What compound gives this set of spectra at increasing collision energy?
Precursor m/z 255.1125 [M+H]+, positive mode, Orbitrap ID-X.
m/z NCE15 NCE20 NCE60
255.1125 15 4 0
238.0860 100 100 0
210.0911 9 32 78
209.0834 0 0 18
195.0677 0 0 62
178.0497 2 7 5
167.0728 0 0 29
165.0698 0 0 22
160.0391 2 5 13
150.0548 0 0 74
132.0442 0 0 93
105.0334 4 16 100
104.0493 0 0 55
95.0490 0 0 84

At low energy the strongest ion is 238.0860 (C15H12NO2+), but at high energy 105.0334 (C7H5O+) outgrows it.
fragments	238.0860 C15H12NO2+; 210.0911 C14H12NO+; 209.0834 C14H11NO+; 195.0677 C13H9NO+; 167.0728 C12H9N+; 165.0698 C13H9+; 160.0391 C9H6NO2+; 132.0442 C8H6NO+
formula	C15H14N2O2
class	Benzenoids > Benzene and substituted derivatives > Benzophenones
smiles	NC(=O)Cc1cccc(C(=O)c2ccccc2)c1N
name	Nepafenac
